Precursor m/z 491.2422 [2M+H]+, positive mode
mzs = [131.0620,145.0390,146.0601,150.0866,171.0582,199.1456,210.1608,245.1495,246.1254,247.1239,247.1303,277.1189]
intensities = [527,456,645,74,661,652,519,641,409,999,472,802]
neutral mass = 245.1164
formula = C13H15N3O2
fragments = 246.1254 C13H16N3O2+; 145.0390 C8H5N2O+; 131.0620 C8H7N2+
groups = carboxylic acid, tertiary amine, pyridine, pyrrolidine, imidazole
name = 2-(pyrrolidin-1-ylmethyl)imidazo[1,2-a]pyridine-8-carboxylic acid
smiles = O=C(O)c1cccn2cc(CN3CCCC3)nc12
instrument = Bruker timsTOF Pro 2
collision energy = stepped 20/40/60 eV
